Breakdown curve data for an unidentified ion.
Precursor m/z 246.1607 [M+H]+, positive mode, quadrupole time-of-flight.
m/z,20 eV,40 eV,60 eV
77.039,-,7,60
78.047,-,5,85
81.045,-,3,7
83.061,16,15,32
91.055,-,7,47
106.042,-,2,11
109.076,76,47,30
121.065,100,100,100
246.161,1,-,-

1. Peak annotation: 121.065 C8H9O+, 109.076 C6H9N2+, 106.042 C5H4N3+, 91.055 C7H7+, 83.061 C4H7N2+, 78.047 C6H6+, 77.039 C6H5+
2. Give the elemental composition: C14H19N3O
3. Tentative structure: COc1ccc(CNC(C)c2nccn2C)cc1
